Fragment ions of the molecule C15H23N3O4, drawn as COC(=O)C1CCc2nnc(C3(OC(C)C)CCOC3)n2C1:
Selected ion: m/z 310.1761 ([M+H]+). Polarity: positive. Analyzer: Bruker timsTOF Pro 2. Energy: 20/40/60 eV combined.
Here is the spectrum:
78.034 29
87.044 41 C4H7O2+
95.061 45
122.072 156 C6H8N3+
148.087 38 C8H10N3+
150.067 91 C7H8N3O+
162.068 37 C8H8N3O+
162.103 117 C9H12N3+
182.093 363 C8H12N3O2+
190.098 90 C10H12N3O+
208.109 89 C10H14N3O2+
218.094 33 C11H12N3O2+
250.120 931 C12H16N3O3+
268.130 79 C12H18N3O4+
310.177 999 C15H24N3O4+
CCS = 169.4
